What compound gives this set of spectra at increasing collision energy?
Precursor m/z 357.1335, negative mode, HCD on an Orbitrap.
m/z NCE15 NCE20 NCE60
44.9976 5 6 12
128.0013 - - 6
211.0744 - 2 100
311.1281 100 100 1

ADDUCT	[M+HCOO]-
FRAGMENTS	311.1281 C14H20ClN4O2-, 44.9976 CHO2-
FORMULA	C14H21ClN4O2
SMILES	CC(C)(C)OC(=O)N1CCC(Nc2cc(Cl)ncn2)CC1
